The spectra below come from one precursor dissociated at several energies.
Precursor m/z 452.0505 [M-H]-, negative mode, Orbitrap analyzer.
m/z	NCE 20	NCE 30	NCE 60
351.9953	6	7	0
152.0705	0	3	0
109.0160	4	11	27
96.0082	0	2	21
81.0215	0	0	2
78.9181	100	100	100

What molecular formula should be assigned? C23H20BrNO4. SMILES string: CC(C)C(C(=O)O)N1C(=O)C2C3c4ccccc4C(Br)(c4ccccc43)C2C1=O.
